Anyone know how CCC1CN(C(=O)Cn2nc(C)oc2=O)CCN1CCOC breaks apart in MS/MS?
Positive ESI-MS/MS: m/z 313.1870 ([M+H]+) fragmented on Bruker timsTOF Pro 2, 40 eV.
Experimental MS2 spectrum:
123.0922=100 C7H11N2+
238.1188=40 C11H16N3O3+
198.1244=36 C9H16N3O2+
140.0820=22 C6H10N3O+
153.1027=22 C8H13N2O+
102.0918=22 C5H12NO+
125.1077=19 C7H13N2+
130.0864=16
126.0920=14 C7H12NO+
242.1142=14 C10H16N3O4+
125.0353=14 C5H5N2O2+
112.0996=12 C6H12N2+
137.0710=11 C7H9N2O+
184.0726=11 C7H10N3O3+
113.0717=11 C5H9N2O+
97.0764=10 C5H9N2+
